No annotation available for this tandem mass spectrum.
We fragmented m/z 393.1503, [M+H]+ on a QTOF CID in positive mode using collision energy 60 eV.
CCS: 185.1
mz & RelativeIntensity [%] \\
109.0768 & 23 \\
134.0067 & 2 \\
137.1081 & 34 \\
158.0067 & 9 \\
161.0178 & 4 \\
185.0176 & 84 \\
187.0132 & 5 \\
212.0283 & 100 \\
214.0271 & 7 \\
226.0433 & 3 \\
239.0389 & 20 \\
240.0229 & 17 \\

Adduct [M+H]+ -> M = 393.1503 - 1.0073 = 392.1430 Da
Formula: C20H20N6OS, +2.8 ppm, RDBE 14 (one of 143 candidates at 10 ppm).
Main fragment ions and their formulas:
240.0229 C12H6N3OS+, loss of C8H15N3
239.0389 C12H7N4S+, loss of C8H14N2O
212.0283 C11H6N3S+, loss of C9H15N3O
137.1081 C8H13N2+, loss of C12H8N4OS
109.0768 C6H9N2+, loss of C14H12N4OS
Final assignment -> 3-(1,3-benzothiazol-2-yl)-N-[3-(3,5-dimethyl-1H-pyrazol-1-yl)propyl]pyrazine-2-carboxamide, C20H20N6OS, Cc1cc(C)n(CCCNC(=O)c2nccnc2-c2nc3ccccc3s2)n1
